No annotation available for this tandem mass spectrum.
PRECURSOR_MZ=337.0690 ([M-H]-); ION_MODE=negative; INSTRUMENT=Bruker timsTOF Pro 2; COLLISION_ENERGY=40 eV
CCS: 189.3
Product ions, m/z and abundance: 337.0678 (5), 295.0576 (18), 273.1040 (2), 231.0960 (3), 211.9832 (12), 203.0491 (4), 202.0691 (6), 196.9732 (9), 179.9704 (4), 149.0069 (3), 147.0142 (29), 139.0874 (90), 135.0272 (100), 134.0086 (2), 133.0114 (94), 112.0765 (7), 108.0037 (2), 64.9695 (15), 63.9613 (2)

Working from [M-H]-: M = 337.0690 + 1.0073 = 338.0763 Da.
108 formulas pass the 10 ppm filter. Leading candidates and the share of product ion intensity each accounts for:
C7H11F5N6O4 +0.2 ppm, 84%
C13H12F2N6OS +0.4 ppm, 87%
C15H18N2O3S2 +1.2 ppm, 91%
C10H19ClN6OS2 +3.7 ppm, 89%
Equal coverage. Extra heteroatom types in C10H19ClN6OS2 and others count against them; C15H18N2O3S2 stands (+1.2 ppm, RDBE 8).
Consistent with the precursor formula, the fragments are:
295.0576 C13H15N2O2S2-, loss of ketene (C2H2O)
211.9832 C8H6NO2S2-, loss of C7H11NO
196.9732 C8H5O2S2-, loss of C7H12N2O
139.0874 C7H11N2O-, loss of C8H6O2S2
135.0272 C8H7S-, loss of C7H10N2O3S
133.0114 C8H5S-, loss of C7H12N2O3S
64.9695 HO2S-, loss of C15H16N2OS
The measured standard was N-[(1-acetylpyrrolidin-3-yl)methyl]-1-benzothiophene-3-sulfonamide (C15H18N2O3S2), SMILES CC(=O)N1CCC(CNS(=O)(=O)c2csc3ccccc23)C1.
